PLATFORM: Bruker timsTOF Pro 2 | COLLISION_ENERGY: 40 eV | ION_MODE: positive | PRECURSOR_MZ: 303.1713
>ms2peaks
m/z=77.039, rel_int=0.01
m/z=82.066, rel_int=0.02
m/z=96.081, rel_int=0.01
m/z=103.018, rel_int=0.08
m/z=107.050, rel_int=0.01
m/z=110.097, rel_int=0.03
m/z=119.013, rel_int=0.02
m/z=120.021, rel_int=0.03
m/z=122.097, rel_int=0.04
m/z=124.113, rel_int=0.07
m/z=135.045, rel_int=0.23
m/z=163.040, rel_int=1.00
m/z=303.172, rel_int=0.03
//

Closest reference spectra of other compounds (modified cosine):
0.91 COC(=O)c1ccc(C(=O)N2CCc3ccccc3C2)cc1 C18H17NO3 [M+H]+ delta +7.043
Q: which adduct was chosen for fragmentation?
[M+H]+
Neutral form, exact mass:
302.1630
Formula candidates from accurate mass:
C10H22N8OS (+1.0 ppm), C17H22N2O3 (+3.2 ppm), C12H20F2N6O (-8.7 ppm); 22 CHNOPSFCl formulas within 10 ppm
Which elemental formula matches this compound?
C17H22N2O3
For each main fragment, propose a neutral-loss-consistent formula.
163.040 C9H7O3+, 135.045 C8H7O2+, 124.113 C8H14N+, 122.097 C8H12N+, 103.018 C7H3O+
Predicted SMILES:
COC(=O)c1ccc(C(=O)NCC2CCN(C3CC3)C2)cc1
